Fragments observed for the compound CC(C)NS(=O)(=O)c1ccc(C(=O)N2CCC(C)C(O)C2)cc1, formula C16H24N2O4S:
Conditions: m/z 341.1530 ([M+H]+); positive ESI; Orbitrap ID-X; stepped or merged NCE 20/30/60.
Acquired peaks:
m/z 341.152 I 271 (C16H25N2O4S+)
m/z 323.142 I 205 (C16H23N2O3S+)
m/z 226.053 I 999 (C10H12NO3S+)
m/z 184.006 I 89 (C7H6NO3S+)
m/z 162.091 I 283 (C10H12NO+)
m/z 121.039 I 32
m/z 121.028 I 207
m/z 120.044 I 242 (C7H6NO+)
m/z 111.044 I 23 (C6H7O2+)
m/z 105.033 I 249 (C7H5O+)
m/z 98.096 I 77 (C6H12N+)
m/z 95.049 I 59 (C6H7O+)
m/z 92.049 I 52 (C6H6N+)
m/z 81.070 I 41 (C6H9+)
m/z 65.038 I 34 (C5H5+)
m/z 63.985 I 45 (H2NOS+)
